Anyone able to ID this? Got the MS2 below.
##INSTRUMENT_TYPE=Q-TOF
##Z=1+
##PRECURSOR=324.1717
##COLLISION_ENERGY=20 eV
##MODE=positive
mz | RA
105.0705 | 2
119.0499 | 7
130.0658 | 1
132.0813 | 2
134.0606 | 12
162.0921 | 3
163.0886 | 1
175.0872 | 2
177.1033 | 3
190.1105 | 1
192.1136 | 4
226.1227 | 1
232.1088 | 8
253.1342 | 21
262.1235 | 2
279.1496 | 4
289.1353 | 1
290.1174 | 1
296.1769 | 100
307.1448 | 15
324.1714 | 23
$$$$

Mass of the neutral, [M+H]+ basis: 324.1717 - 1.0073 = 323.1644 Da
Mass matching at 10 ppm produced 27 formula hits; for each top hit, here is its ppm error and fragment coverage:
C10H23FN7O2P +2.9 ppm, 86%
C19H21N3O2 +3.2 ppm, 98%
C9H19F2N9O2 +4.5 ppm, 87%
C11H25N5O4S +5.3 ppm, 80%
Scoring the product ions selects C19H21N3O2 (mass error +3.2 ppm, RDBE 11).
My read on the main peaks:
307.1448 C19H19N2O2+, loss of ammonia (H3N)
296.1769 C18H22N3O+, loss of carbon monoxide (CO)
253.1342 C16H17N2O+, loss of C3H5NO
232.1088 C12H14N3O2+, loss of C7H8
134.0606 C8H8NO+, loss of C11H14N2O
Compound: 3-{[2-(2-methylphenyl)-3-oxopiperazin-1-yl]methyl}benzamide. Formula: C19H21N3O2. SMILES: Cc1ccccc1C1C(=O)NCCN1Cc1cccc(C(N)=O)c1.
